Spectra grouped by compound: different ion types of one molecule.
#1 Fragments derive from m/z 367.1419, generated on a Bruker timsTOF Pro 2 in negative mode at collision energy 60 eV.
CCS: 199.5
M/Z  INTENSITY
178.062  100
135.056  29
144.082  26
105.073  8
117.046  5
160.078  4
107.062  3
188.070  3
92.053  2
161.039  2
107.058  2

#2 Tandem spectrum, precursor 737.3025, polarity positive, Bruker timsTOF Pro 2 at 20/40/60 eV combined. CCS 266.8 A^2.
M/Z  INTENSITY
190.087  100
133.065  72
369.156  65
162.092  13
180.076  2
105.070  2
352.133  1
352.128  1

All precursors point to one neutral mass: 368.1492 from 367.1419 as [M-H]-; 368.1476 from 737.3025 as [2M+H]+.
{"formula": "C19H20N4O4", "fragments": "from the [M-H]- precursor, 178.062 C8H8N3O2-; 144.082 C10H10N-; 135.056 C7H7N2O-; 117.046 C7H5N2-; 105.073 C8H9-", "name": "5-{2-[(3,5-dimethylphenyl)formamido]acetamido}benzene-1,3-dicarboxamide", "smiles": "Cc1cc(C)cc(C(=O)NCC(=O)Nc2cc(C(N)=O)cc(C(N)=O)c2)c1"}
